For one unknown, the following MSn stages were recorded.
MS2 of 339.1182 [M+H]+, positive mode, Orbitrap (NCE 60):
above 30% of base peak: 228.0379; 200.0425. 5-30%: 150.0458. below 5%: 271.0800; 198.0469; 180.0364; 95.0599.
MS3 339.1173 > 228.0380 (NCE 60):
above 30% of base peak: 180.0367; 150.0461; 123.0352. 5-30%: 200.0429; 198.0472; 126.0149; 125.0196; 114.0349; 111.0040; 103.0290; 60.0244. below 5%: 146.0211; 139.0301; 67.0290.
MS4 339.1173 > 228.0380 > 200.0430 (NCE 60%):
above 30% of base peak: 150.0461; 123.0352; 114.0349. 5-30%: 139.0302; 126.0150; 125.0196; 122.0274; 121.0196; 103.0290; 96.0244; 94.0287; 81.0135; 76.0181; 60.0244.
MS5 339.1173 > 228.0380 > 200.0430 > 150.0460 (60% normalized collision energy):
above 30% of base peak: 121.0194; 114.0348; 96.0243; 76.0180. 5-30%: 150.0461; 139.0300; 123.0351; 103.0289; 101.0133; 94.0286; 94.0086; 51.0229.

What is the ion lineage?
C14H14F3N6O+ -(C5H9N3)-> C9H5F3N3O+ -(CO)-> C8H5F3N3+ -(CF2)-> C7H5FN3+
FORMULA	C14H13F3N6O
SMILES	Cn1nc(C(F)(F)F)c2cc(C(=O)NCCn3cccn3)cnc21
